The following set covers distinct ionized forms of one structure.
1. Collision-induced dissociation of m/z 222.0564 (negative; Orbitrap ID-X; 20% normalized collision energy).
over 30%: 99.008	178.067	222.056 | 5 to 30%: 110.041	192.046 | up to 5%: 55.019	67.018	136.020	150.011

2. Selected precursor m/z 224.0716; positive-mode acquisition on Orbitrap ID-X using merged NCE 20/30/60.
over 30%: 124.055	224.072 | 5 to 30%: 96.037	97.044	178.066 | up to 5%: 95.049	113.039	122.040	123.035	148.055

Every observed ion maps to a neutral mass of 223.0637 from 222.0564 as [M-H]-, 223.0643 from 224.0716 as [M+H]+.
FORMULA	C11H10FNO3
FRAGMENTS	from the [M-H]- precursor, 192.046 C10H7FNO2-, 178.067 C10H9FNO-, 110.041 C6H5FN-, 99.008 C4H3O3-, 67.018 C4H3O-
SMILES	C1(C(=O)O)CC(=O)N(c2ccc(F)cc2)C1
